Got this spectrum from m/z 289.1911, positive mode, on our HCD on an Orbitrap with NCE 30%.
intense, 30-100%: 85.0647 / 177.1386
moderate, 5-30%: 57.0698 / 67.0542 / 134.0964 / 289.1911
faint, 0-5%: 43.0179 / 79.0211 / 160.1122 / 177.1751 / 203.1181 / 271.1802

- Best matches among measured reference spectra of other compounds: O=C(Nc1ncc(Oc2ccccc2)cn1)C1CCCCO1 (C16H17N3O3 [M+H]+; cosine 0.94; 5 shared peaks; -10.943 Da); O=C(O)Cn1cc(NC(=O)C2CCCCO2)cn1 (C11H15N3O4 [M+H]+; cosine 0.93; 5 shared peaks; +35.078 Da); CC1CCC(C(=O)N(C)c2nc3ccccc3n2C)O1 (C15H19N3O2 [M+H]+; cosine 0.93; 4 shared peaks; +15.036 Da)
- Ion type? [M+H]+
- Which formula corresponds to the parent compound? C17H24N2O2
- Deduce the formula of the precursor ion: C17H25N2O2+
- Tentative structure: O=C(C1CCCCO1)N1CCC(Cc2cccnc2)CC1
